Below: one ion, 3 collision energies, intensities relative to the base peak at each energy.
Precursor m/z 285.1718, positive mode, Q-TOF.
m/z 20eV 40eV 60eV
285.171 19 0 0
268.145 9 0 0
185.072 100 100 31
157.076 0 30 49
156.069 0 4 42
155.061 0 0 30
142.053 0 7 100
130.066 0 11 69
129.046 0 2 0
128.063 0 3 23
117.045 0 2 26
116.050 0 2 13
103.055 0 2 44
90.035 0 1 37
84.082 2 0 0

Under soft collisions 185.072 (C11H9N2O+) leads; under hard collisions 142.053 (C9H6N2+) leads.
What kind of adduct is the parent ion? [M+H]+
Which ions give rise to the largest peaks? 185.072 C11H9N2O+, 157.076 C10H9N2+, 156.069 C10H8N2+, 155.061 C10H7N2+, 142.053 C9H6N2+, 130.066 C9H8N+, 116.050 C8H6N+, 90.035 C6H4N+
Elemental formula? C16H20N4O
Q: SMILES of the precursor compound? Cc1cnn(-c2ccc(C(=O)N3CCCC(N)C3)cc2)c1
